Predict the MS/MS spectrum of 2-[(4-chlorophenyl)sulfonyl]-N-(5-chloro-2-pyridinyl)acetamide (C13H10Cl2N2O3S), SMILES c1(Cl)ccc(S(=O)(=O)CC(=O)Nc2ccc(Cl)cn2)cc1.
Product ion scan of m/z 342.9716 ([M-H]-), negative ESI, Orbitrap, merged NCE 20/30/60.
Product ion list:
BEGIN PEAKS
60.9748 / 5
63.9619 / 7
78.9854 / 3
125.0157 / 4
126.9952 / 3
127.0062 / 11
150.9950 / 3
166.9899 / 12
188.9773 / 54
197.9542 / 5
214.9566 / 100
342.9706 / 15
END PEAKS
